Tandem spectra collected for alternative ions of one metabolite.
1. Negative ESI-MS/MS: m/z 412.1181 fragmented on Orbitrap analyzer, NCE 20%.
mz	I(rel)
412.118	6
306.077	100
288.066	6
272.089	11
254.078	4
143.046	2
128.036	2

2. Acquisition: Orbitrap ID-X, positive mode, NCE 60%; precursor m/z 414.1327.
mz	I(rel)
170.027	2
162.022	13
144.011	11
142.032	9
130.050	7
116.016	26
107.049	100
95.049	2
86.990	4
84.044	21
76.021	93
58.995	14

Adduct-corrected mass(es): 413.1254 from 412.1181 as [M-H]-; 413.1254 from 414.1327 as [M+H]+.
Which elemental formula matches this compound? C17H23N3O7S. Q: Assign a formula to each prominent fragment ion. from the [M+H]+ precursor, 162.022 C5H8NO3S+; 116.016 C4H6NOS+; 107.049 C7H7O+; 84.044 C4H6NO+; 58.995 C2H3S+. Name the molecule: S-(4-Hydroxybenzyl)glutathione. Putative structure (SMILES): NC(CCC(=O)NC(CSCc1ccc(O)cc1)C(=O)NCC(=O)O)C(=O)O.
